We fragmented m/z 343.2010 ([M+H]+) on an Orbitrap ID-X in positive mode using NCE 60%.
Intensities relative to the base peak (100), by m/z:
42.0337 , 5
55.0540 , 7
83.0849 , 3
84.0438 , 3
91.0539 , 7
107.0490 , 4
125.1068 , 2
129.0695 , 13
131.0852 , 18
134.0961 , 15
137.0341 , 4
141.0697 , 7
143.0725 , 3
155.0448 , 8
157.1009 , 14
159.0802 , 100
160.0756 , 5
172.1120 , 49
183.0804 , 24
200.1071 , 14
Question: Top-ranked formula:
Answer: C20H26N2O3
Question: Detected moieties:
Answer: ester, urea, benzene ring
Question: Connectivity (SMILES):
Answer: CCc1ccc(C2NC(=O)NC(C)=C2C(=O)OC2CCCCC2)cc1
